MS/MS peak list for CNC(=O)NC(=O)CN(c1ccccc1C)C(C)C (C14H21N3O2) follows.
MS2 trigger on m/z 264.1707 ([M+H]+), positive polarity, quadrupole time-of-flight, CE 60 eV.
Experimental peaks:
65.039, 5; 77.039, 10 <C6H5+>; 91.055, 97 <C7H7+>; 93.070, 19 <C7H9+>; 106.066, 8 <C7H8N+>; 107.073, 7 <C7H9N+>; 118.066, 6 <C8H8N+>; 120.081, 100 <C8H10N+>
